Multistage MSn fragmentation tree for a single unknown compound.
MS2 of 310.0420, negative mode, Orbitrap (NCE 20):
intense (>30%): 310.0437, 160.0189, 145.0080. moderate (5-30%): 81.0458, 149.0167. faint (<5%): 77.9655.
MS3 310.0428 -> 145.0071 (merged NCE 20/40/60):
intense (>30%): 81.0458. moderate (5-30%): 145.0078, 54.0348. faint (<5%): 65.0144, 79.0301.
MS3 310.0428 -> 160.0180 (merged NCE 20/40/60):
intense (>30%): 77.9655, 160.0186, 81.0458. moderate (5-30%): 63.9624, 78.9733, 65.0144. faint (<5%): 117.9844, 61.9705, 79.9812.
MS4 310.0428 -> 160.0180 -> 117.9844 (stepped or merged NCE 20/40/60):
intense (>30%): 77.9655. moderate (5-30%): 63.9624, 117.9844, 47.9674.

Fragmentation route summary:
C13H13ClN3O2S- -(C9H8ClN)-> C4H5N2O2S-
C13H13ClN3O2S- -(C9H7Cl)-> C4H6N3O2S- -(C2H4N)-> C2H2N2O2S-
Adduct: [M-H]-
Formula: C13H14ClN3O2S
Smiles: Cn1cc(S(=O)(=O)NC2CCc3c(Cl)cccc32)cn1
